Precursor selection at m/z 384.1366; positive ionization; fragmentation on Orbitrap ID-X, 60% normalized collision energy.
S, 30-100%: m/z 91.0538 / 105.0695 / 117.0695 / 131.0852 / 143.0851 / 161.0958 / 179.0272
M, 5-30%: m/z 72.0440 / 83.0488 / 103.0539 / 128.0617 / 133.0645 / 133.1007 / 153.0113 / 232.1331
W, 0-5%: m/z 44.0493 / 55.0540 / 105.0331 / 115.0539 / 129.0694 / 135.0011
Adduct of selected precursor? [M+H]+. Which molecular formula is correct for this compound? C20H21N3O3S. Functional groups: amide; benzene ring; thiophene; pyrimidine. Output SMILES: O=C(NCCn1cnc2ccsc2c1=O)C1(c2ccccc2)CCOCC1.
